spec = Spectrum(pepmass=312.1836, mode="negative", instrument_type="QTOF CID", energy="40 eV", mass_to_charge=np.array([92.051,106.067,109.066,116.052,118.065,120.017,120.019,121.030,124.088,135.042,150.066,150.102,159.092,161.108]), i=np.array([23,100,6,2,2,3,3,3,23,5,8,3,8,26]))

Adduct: [M-H]-
Neutral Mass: 313.1903
Formula: C17H23N5O
Precursor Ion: C17H22N5O-
Fragments: 161.108 C10H13N2-; 159.092 C10H11N2-; 150.102 C8H12N3-; 150.066 C7H8N3O-; 135.042 C6H5N3O-; 124.088 C6H10N3-; 106.067 C7H8N-; 92.051 C6H6N-
Smiles: CCc1cc(NC(=O)N2CCN(c3ccccc3)CC2)n(C)n1
Name: N-(3-ethyl-1-methyl-1H-pyrazol-5-yl)-4-phenylpiperazine-1-carboxamide
